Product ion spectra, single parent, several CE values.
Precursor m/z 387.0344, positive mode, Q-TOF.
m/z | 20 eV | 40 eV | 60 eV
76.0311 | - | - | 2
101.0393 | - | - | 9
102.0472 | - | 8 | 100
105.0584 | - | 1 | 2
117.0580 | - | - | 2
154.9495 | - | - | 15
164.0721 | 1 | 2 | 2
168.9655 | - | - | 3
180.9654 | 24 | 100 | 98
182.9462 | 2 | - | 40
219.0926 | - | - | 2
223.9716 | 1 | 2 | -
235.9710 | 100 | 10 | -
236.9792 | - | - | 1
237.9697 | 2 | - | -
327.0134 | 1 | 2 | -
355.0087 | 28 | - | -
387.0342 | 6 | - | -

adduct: [M+H]+
fragments: 355.0087 C17H12BrN2O2+, 235.9710 C10H7BrNO+, 154.9495 C6H4Br+
formula: C18H15BrN2O3
smiles: COC(=O)c1cccc(NCc2ncc(-c3ccccc3Br)o2)c1
